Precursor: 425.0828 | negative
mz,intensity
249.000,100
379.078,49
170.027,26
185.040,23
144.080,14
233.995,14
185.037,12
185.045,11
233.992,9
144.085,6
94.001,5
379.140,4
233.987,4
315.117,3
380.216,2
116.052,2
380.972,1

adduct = [M+HCOO]-
candidate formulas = C16H23F2O2PS2 (+0.2 ppm), C13H16F3N4O4P (-4.0 ppm), C17H20N2O4S2 (-4.9 ppm), C19H15F3O5 (-6.7 ppm), C14H19Cl2FN4O3 (+7.3 ppm); 178 CHNOPSFCl formulas within 10 ppm
formula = C17H20N2O4S2
fragments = 379.078 C17H19N2O4S2-, 249.000 C7H9N2O4S2-, 170.027 C7H8NO2S-
smiles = CNS(=O)(=O)c1cccc(S(=O)(=O)NC2CCc3cc(C)ccc32)c1
instrument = Bruker timsTOF Pro 2
collision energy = 40 eV
ccs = 190.1
